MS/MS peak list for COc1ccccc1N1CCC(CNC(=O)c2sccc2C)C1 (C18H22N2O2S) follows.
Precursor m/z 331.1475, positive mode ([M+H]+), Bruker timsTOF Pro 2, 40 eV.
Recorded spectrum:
+++ (over 30%) | 125.006 [C6H5OS+]
++ (5 to 30%) | 127.004	136.076 [C8H10NO+]
+ (up to 5%) | 97.011 [C5H5S+]	121.053 [C7H7NO+]	176.108 [C11H14NO+]	188.107 [C12H14NO+]	190.123 [C12H16NO+]
